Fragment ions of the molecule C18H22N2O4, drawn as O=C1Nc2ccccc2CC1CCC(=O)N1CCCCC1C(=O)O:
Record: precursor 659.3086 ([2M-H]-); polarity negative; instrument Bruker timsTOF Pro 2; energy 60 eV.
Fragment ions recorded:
medium (5-30%): m/z 146.0608 [C9H8NO-] 158.0607 [C10H8NO-] 200.0712 [C12H10NO2-] 329.1505 [C18H21N2O4-]
tall (above 30% of base peak): m/z 128.0719 [C6H10NO2-]
CCS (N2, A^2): 237.0
